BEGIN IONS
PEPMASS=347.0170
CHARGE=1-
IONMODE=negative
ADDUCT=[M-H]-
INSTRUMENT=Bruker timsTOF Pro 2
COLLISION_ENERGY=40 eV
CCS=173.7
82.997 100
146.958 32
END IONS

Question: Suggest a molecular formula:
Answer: C15H12N2O4S2
Question: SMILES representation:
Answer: O=C(Nc1ccccc1NS(=O)(=O)c1cccs1)c1ccoc1
